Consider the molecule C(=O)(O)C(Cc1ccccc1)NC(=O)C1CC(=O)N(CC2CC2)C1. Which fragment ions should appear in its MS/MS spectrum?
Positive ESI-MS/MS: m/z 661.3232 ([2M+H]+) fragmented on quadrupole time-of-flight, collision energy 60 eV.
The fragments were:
tall, above 30% of base peak at m/z 120.081 [C8H10N+] / 231.114 [C13H15N2O2+] / 285.161 [C17H21N2O2+].
medium, 5-30% at m/z 84.081 [C5H10N+] / 132.082 [C9H10N+] / 166.086 [C9H12NO2+] / 202.087 [C12H12NO2+] / 214.087 [C13H12NO2+] / 230.084 [C13H12NO3+] / 243.113 [C14H15N2O2+] / 256.133 [C16H18NO2+] / 277.120 [C14H17N2O4+] / 331.167 [C18H23N2O4+].
short, below 5% at m/z 131.050 [C9H7O+] / 138.092 [C8H12NO+] / 184.097.
